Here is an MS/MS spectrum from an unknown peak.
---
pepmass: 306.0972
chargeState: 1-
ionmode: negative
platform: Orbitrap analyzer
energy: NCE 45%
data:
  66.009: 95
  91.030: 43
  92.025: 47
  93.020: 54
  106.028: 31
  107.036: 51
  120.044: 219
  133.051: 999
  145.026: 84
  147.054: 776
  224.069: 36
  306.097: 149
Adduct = [M-H]-
Fragments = 147.054 C6H5N5-; 133.051 C6H5N4-; 120.044 C5H4N4-
Formula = C14H12F3N5
Rdbe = 10
Smiles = FC(F)(F)c1ccc(CNc2cc(C)nc3ncnn23)cc1
